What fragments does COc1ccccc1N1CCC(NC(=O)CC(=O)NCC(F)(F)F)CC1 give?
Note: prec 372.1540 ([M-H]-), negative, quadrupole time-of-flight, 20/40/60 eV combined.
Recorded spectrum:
80.015 17 C4H2NO-
100.021 21 C4H3FNO-
112.076 15 C6H10NO-
120.027 99 C4H4F2NO-
140.033 41 C4H5F3NO-
247.146 36
352.148 100 C17H20F2N3O3-
372.154 84 C17H21F3N3O3-
